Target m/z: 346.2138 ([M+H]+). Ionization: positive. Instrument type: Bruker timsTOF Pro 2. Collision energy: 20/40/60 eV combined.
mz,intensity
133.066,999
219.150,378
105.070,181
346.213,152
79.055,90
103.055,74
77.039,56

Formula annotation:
C19H27N3O3
Deduced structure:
CCc1ccc(C(=O)N2CCN(C(=O)NCC3CCCO3)CC2)cc1
What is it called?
4-(4-ethylbenzoyl)-N-[(oxolan-2-yl)methyl]piperazine-1-carboxamide
